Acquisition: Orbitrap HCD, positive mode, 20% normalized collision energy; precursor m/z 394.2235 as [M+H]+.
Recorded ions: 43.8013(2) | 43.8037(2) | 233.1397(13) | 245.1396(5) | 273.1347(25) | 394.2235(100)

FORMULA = C22H27N5O2
GROUPS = amide; benzene ring; pyrazole; pyrimidine
SMILES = CCCc1cc(=O)n(CC(=O)NCCc2ccccc2)c(-n2nc(C)cc2C)n1
